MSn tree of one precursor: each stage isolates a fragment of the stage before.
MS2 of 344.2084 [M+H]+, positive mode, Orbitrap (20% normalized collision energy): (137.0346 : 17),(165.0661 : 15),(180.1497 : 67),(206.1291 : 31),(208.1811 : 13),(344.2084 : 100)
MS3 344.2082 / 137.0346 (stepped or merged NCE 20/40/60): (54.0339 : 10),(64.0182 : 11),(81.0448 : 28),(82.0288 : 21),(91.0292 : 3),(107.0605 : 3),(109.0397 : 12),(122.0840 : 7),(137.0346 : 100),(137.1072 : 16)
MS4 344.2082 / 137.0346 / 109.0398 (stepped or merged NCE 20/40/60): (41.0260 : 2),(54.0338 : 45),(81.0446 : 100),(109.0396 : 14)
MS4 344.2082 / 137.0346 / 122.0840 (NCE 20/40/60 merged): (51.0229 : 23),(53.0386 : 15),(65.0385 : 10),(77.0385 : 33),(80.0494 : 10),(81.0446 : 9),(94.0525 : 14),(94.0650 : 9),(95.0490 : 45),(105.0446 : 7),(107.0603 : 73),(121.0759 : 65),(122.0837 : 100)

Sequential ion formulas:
C18H26N5O2+, minus C12H21N3 gives C6H5N2O2+, minus CO gives C5H5N2O+
Q: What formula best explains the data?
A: C18H25N5O2
Q: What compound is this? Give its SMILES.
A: CCOc1ncccc1NC(=O)N1CCn2nc(C(C)(C)C)cc2C1
